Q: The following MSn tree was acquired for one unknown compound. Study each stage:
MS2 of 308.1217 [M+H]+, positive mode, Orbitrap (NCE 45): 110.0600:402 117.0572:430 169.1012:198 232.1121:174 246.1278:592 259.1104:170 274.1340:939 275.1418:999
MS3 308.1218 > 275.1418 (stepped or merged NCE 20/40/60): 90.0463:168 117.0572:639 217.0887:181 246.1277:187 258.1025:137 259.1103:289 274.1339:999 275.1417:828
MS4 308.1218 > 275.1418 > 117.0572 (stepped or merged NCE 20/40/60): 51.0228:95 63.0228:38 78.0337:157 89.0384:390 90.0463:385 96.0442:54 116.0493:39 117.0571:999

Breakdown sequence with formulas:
C18H18N3S+ -(HS)-> C18H17N3+
Q: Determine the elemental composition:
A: C18H17N3S
Q: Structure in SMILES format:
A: CCc1ccc(-c2ccc(SCc3ccccn3)nn2)cc1
